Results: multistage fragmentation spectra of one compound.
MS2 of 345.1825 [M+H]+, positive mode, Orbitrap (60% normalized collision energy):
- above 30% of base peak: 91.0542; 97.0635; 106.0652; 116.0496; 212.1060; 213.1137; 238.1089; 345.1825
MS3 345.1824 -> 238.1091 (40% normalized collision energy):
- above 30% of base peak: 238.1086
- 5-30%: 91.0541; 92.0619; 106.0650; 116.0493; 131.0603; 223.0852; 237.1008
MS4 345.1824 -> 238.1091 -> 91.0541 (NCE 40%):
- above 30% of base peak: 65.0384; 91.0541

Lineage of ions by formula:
C20H21N6+ -(C7H9N)-> C13H12N5+ -(C6H5N5)-> C7H7+
Q: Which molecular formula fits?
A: C20H20N6
Q: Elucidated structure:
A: c1(Nc2nc(Nc3ccc(C)cc3)nc3c2cnn3C)ccccc1C
